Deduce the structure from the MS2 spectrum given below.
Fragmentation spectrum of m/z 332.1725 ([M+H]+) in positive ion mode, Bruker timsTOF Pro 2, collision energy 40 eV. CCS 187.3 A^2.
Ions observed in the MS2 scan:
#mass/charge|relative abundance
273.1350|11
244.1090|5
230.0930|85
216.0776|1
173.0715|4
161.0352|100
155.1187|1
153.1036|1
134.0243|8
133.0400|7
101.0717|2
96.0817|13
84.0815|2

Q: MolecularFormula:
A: C16H21N5O3
Q: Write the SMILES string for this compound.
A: CNC(=O)CN1CCC(NC(=O)c2cnc3onc(C)c3c2)CC1
Q: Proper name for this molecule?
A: 3-methyl-N-{1-[(methylcarbamoyl)methyl]piperidin-4-yl}-[1,2]oxazolo[5,4-b]pyridine-5-carboxamide
